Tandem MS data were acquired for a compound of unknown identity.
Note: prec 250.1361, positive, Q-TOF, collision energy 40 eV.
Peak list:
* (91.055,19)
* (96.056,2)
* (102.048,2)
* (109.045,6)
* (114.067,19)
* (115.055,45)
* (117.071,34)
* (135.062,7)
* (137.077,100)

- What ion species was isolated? [M+H]+
- Proposed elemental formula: C13H16FN3O
- Connectivity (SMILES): CC(c1ccc(F)cc1C)n1cc(CCO)nn1
